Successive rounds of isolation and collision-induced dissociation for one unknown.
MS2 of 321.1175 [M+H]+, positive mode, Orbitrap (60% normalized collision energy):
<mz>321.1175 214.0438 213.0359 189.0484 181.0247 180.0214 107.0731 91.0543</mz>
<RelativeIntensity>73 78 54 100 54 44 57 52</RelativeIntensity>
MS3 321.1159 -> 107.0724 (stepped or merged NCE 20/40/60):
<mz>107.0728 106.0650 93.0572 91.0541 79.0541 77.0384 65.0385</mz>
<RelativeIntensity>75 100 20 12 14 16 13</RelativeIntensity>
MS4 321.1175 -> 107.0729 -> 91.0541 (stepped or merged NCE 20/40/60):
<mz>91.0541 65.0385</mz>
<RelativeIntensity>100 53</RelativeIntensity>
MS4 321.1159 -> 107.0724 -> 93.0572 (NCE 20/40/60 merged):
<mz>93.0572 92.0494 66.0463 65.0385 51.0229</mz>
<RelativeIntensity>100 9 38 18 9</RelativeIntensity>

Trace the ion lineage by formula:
C18H17N4S+ -(C11H8N3S)-> C7H9N+ -(H2N)-> C7H7+
C18H17N4S+ -(C11H8N3S)-> C7H9N+ -(CH2)-> C6H7N+
1. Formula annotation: C18H16N4S
2. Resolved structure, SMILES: Cc1cccc(Nc2ncnc3c2sc2c(C)cc(C)nc23)c1
